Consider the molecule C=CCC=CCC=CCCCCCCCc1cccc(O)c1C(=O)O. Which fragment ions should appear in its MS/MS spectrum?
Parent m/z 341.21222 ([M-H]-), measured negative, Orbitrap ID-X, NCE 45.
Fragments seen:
≤ 5 %: 229.15869 [C16H21O-],147.08116 [C10H11O-] | 5–30 %: 295.20517 [C21H27O-],281.18959 [C20H25O-],217.15866 [C15H21O-],203.14315 [C14H19O-],189.12787 [C13H17O-],175.11228 [C12H15O-],161.09670 [C11H13O-],133.06552 [C9H9O-],121.02913 [C7H5O2-],107.04983 [C7H7O-],92.02638 [C6H4O-] | > 30 %: 297.22077 [C21H29O-],119.04986 [C8H7O-],106.04199 [C7H6O-]
